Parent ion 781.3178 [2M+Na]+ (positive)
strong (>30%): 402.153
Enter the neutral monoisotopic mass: 379.1644. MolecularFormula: C20H21N5O3. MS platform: Bruker timsTOF Pro 2. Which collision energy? 20/40/60 eV combined. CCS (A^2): 269.8.
